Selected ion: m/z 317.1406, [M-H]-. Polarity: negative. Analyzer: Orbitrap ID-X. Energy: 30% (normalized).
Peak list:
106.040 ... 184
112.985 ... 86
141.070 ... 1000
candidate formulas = C19H18N4O (-0.6 ppm), C8H23FN6O4S (-2.1 ppm), C12H15FN10 (+4.3 ppm), C16H24F2O2S (+4.3 ppm); 21 CHNOPSFCl formulas within 5 ppm
formula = C19H18N4O
fragments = 106.040 C5H4N3-
smiles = O=C(Cc1cccc2ccccc12)NCCn1ccn2nccc12
